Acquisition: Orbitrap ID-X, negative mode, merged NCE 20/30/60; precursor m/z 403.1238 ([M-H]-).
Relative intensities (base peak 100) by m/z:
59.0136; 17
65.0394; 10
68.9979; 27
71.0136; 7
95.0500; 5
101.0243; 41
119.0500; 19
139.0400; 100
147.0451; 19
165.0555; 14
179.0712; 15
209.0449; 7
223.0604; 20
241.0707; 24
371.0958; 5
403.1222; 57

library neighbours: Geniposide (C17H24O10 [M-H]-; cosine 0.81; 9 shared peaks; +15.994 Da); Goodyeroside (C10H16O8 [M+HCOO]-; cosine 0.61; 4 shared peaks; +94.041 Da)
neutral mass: 404.1319
formula: C17H24O11
neutral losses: C6H10O5 (an anhydrohexose) to 241.0707, C6H12O6 (a hexose) to 223.0604
class: Terpene glycosides
np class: Terpenoids; Monoterpenoids; Iridoids monoterpenoids
groups: carboxylic acid; ester; alcohol; methoxy; glycoside
name: 11-Methylforsythide
smiles: COC(=O)C1=COC(OC2OC(CO)C(O)C(O)C2O)C2C(C(=O)O)CCC12
reported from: Forsythia europaea
